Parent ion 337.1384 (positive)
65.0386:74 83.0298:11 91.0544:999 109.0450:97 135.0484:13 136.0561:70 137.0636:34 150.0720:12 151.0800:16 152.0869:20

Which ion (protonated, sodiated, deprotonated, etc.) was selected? [M+H]+. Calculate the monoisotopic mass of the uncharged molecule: 336.1308. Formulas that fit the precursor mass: C19H25ClOS (-1.0 ppm), C17H21FN2O2S (+1.0 ppm), C11H24Cl2F2N4O (+4.8 ppm), C14H25O7P (-7.9 ppm); 64 CHNOPSFCl formulas within 10 ppm. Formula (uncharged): C17H21FN2O2S. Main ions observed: 136.0561 C8H7FN+; 109.0450 C7H6F+; 91.0544 C7H7+. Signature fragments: 109.0450 = fluorobenzyl; 91.0544 = benzyl/tropylium. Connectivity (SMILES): Cc1ccc(S(=O)(=O)NCC(c2cccc(F)c2)N(C)C)cc1. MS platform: Bruker timsTOF Pro 2. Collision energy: 60 eV. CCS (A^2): 178.1.
